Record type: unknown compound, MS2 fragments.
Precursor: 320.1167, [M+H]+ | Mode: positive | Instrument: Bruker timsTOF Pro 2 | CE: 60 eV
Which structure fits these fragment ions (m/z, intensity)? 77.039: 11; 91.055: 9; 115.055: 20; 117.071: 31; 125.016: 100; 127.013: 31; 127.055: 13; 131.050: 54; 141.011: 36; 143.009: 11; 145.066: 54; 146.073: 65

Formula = C16H18ClN3O2
Smiles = O=C(CCn1cccn1)NC1CCCOc2cc(Cl)ccc21
